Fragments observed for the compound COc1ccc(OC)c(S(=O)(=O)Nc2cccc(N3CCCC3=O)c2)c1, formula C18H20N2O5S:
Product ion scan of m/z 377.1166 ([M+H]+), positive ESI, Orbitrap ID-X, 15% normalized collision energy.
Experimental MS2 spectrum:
Big peaks (> 30 %) | 176.0943 239.0483
Mid-size peaks (5–30 %) | 257.0588 377.1158
Small peaks (≤ 5 %) | 137.0595 175.0865 191.0812 192.0890 219.0321 313.1545
